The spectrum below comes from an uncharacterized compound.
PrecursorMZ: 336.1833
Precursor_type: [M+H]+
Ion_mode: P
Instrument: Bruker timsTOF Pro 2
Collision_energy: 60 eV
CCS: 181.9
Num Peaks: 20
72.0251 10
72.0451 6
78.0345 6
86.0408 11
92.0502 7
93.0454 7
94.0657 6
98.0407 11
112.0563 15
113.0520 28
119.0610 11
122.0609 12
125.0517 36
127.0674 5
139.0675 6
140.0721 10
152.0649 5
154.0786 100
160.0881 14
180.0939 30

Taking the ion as [M+H]+, the neutral mass is 336.1833 - 1.0073 = 335.1760 Da.
For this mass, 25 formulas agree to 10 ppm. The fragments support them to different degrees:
C16H22FN5O2 +0.8 ppm, 95%
C13H23F2N5O3 -2.6 ppm, 84%
C14H21F4N5 +8.1 ppm, 86%
The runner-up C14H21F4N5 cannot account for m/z 72.0451, which C16H22FN5O2 explains as C3H6NO+.
Of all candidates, C16H22FN5O2 explains the product ions best (+0.8 ppm, RDBE 8).
How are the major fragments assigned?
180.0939 C9H11FN3+, loss of C7H12N2O2
154.0786 C7H9FN3+, loss of C9H14N2O2
140.0721 C7H10NO2+, loss of C9H13FN4
139.0675 C7H8FN2+, loss of C9H15N3O2
125.0517 C6H6FN2+, loss of C10H17N3O2
113.0520 C5H6FN2+, loss of C11H17N3O2
72.0451 C3H6NO+, loss of C13H17FN4O
The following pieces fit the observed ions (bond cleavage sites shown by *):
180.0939 *C1CN(c2nc(C)nc(C)c2F)C1
140.0721 *CC(CC(*)=O)C(=O)N(C)C
125.0517 *c1nc(C)nc(C)c1F
72.0451 *C(=O)N(C)C
Spectrum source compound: C1(C(=O)N(C)C)CC(=O)N(C2CN(c3nc(C)nc(C)c3F)C2)C1, C16H22FN5O2.
